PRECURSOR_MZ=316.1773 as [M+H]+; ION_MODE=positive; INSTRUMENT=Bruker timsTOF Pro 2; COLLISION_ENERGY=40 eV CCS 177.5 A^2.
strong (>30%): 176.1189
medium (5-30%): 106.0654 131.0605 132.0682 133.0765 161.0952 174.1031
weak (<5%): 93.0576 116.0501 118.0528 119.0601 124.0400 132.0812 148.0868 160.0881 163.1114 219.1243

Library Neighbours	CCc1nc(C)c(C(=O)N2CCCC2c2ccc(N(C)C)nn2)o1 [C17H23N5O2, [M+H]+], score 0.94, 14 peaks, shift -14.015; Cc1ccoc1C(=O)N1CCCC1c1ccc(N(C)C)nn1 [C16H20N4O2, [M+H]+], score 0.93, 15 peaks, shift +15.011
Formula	C16H21N5O2
Precursor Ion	C16H22N5O2+
Name	6-[1-(2,4-dimethyl-1,3-oxazole-5-carbonyl)pyrrolidin-2-yl]-N,N-dimethylpyridazin-3-amine
Smiles	Cc1nc(C)c(C(=O)N2CCCC2c2ccc(N(C)C)nn2)o1
